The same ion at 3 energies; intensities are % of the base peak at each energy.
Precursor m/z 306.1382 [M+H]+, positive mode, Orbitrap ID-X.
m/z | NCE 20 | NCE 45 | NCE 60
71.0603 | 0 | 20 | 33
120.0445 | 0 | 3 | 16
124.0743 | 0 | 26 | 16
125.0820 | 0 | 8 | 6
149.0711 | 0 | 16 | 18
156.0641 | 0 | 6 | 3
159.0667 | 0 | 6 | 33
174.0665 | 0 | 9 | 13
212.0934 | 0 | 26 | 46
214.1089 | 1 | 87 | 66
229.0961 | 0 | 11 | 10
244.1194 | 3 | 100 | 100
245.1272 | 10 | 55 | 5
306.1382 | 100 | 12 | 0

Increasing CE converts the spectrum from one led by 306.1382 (C14H20N5OS+) to one led by 244.1194 (C12H14N5O+).
Q: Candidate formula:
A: C14H19N5OS
Q: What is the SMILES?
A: c1(OC)ccccc1Nc1nc(N)nc(C(C)SCC)n1
